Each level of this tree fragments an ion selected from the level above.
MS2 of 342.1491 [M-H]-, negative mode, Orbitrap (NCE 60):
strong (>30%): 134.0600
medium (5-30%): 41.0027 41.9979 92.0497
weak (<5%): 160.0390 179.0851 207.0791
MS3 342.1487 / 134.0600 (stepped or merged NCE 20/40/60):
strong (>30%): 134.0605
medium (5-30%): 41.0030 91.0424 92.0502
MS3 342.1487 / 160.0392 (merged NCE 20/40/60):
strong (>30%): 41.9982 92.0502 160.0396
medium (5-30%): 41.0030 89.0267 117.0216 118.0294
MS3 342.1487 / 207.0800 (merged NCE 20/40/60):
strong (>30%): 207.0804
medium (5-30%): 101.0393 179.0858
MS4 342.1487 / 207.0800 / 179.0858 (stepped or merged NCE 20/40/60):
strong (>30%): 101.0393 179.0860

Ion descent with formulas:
C23H20NO2-, minus C14H14 gives C9H6NO2-
C23H20NO2-, minus C8H9NO gives C15H11O-, minus CO gives C14H11-
FORMULA	C23H21NO2
SMILES	CC(=O)c1cccc(NC(=O)c2ccccc2CCc2ccccc2)c1
